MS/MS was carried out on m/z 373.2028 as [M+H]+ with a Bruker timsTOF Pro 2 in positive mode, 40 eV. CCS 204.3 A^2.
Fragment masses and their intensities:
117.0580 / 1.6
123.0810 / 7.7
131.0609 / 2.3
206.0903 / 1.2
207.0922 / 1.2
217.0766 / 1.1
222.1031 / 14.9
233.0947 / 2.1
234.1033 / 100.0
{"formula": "C23H24N4O", "smiles": "O=C(C=C1CCCCC1)NCc1cn(-c2ccccc2)nc1-c1ccncc1", "name": "2-cyclohexylidene-N-{[1-phenyl-3-(pyridin-4-yl)-1H-pyrazol-4-yl]methyl}acetamide"}
